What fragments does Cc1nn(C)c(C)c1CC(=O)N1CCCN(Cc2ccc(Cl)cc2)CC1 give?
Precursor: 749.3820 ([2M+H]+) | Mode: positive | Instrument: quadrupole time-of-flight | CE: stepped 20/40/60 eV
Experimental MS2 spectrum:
# S above 30% of base peak
375.1949 [C20H28ClN4O+]
# M 5-30%
123.0928 [C7H11N2+] / 125.0148 [C7H6Cl+] / 151.0862 [C8H11N2O+]
